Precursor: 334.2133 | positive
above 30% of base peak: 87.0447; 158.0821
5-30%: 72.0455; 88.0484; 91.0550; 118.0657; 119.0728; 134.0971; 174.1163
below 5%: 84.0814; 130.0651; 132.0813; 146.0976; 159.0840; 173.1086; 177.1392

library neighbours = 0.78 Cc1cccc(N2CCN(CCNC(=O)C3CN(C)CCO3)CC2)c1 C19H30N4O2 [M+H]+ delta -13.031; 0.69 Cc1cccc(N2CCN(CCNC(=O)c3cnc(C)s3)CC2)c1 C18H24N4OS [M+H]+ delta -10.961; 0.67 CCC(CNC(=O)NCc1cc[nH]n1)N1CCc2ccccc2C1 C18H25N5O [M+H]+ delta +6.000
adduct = [M+H]+
neutral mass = 333.2052
candidate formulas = C11H27N9OS (+0.3 ppm), C18H27N3O3 (+2.3 ppm), C18H27F4N (-5.8 ppm); 18 CHNOPSFCl formulas within 10 ppm
formula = C18H27N3O3
precursor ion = C18H28N3O3+
smiles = Cc1cccc(N2CCN(CCNC(=O)C3COCCO3)CC2)c1
name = N-{2-[4-(3-methylphenyl)piperazin-1-yl]ethyl}-1,4-dioxane-2-carboxamide
instrument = Bruker timsTOF Pro 2
collision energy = 60 eV
ccs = 189.1
